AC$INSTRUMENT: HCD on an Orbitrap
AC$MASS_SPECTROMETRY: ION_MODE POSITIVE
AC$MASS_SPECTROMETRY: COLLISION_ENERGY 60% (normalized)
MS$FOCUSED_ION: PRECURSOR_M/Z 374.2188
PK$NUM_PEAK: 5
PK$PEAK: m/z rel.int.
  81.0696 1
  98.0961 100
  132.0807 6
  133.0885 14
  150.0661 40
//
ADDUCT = [M+H]+
FORMULA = C19H27N5O3
FRAGMENTS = 150.0661 C7H8N3O+, 98.0961 C6H12N+
NAME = 4-[({2-methylimidazo[1,2-b]pyridazin-6-yl}oxy)methyl]-N-[(oxolan-2-yl)methyl]piperidine-1-carboxamide
SMILES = C1COC(CNC(=O)N2CCC(COc3ccc4nc(C)cn4n3)CC2)C1
